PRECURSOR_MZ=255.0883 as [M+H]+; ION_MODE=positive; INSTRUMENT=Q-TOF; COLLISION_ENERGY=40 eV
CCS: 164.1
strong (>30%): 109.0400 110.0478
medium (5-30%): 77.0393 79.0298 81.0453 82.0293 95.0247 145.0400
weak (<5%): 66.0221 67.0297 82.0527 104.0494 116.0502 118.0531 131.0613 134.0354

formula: C13H10N4O2
groups: methoxy, benzene ring
smiles: COc1cncc(-c2nc(-c3ccccc3)no2)n1
